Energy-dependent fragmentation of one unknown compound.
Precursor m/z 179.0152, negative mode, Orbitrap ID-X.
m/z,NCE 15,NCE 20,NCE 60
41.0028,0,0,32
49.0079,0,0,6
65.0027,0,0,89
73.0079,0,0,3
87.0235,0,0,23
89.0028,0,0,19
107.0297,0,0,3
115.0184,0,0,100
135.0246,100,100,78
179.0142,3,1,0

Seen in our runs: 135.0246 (C8H4FO-) tops the low-energy scan, 115.0184 (C8H3O-) tops the high-energy scan.
1. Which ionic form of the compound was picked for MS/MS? [M-H]-
2. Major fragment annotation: 135.0246 C8H4FO-, 115.0184 C8H3O-, 87.0235 C7H3-
3. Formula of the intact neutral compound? C9H5FO3
4. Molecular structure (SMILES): O=C(O)c1cc2cccc(F)c2o1
